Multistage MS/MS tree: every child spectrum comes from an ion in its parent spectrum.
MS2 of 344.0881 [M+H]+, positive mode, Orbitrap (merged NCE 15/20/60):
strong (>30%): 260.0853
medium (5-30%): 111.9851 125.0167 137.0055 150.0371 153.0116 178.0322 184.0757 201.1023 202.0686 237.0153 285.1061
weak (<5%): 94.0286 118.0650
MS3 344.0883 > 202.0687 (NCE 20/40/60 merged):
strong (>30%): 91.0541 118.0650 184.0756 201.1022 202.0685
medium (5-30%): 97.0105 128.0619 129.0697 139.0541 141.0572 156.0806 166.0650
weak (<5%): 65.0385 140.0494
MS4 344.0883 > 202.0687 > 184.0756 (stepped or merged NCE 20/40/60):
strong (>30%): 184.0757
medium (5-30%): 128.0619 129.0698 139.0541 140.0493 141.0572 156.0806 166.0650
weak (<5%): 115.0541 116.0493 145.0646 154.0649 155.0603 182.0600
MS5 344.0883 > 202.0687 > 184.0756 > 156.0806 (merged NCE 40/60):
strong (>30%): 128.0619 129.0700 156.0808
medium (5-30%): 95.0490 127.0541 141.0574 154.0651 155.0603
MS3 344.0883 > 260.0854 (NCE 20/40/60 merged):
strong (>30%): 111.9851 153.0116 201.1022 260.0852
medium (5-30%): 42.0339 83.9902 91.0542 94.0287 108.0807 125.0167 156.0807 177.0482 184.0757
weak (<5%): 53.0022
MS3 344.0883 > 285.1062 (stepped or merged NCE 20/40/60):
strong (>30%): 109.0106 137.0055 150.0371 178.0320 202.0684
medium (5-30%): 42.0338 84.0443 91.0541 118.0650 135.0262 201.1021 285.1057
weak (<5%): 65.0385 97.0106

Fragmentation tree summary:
C17H18N3OS2+ -(C4H4S)-> C13H14N3OS+
C17H18N3OS2+ -(CHNS)-> C16H17N2OS+
formula	C17H17N3OS2
smiles	CC1=C(C(=O)Nc2ccccc2C)C(c2cccs2)NC(=S)N1
